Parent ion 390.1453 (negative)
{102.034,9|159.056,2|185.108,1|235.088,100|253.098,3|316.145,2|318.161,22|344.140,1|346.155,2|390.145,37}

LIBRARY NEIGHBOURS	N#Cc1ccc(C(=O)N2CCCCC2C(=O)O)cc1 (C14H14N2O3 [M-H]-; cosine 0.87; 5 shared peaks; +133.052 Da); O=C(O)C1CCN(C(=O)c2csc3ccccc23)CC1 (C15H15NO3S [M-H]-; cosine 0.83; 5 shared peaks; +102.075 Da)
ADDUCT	[M-H]-
FORMULA	C22H21N3O4
FRAGMENTS	318.161 C20H20N3O-; 235.088 C15H11N2O-; 102.034 C7H4N-
SMILES	Cc1ccc(-c2nnc(-c3ccc(C(=O)N4CCCCC4C(=O)O)cc3)o2)cc1
INSTRUMENT	Bruker timsTOF Pro 2
COLLISION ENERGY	20/40/60 eV combined
CCS	226.0
